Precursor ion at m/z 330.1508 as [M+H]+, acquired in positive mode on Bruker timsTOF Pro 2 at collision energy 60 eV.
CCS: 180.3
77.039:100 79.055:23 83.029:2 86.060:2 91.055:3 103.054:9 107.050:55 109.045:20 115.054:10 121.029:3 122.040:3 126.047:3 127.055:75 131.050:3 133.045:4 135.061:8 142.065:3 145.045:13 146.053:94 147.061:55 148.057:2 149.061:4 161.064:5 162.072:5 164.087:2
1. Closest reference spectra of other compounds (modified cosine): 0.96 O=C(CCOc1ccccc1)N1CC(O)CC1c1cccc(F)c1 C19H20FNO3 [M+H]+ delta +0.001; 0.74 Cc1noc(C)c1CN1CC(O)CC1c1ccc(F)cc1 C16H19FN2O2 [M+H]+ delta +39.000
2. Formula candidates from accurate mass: C19H20FNO3 (+2.4 ppm), C10H25FN5O2PS (-4.7 ppm), C14H26F3NS2 (-7.1 ppm); 45 CHNOPSFCl formulas within 10 ppm
3. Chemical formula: C19H20FNO3
4. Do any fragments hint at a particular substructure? 109.045 = fluorobenzyl, 77.039 = phenyl
5. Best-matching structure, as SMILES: O=C(CCOc1ccccc1)N1CC(O)CC1c1ccc(F)cc1
